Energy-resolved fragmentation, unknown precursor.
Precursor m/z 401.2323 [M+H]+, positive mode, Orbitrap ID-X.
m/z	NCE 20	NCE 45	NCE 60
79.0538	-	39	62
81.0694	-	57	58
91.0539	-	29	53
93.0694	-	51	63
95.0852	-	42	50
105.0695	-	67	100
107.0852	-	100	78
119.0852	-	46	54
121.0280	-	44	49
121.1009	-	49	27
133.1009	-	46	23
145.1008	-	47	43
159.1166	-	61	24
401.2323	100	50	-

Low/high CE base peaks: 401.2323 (C24H33O5+) / 105.0695 (C8H9+).
Fragments: 159.1166 C12H15+, 145.1008 C11H13+, 133.1009 C10H13+, 121.1009 C9H13+, 121.0280 C7H5O2+, 119.0852 C9H11+, 107.0852 C8H11+, 105.0695 C8H9+
Formula: C24H32O5
Class: Lipids and lipid-like molecules / Steroids and steroid derivatives
Np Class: Terpenoids > Steroids
Smiles: CC12CCC(O)CC1CCC1C2CCC2(C)C(c3ccc(=O)oc3)C(O)C3OC132
Name: Desacetylcinobufagin
Reported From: Bufo bufo, Bufo gargarizans
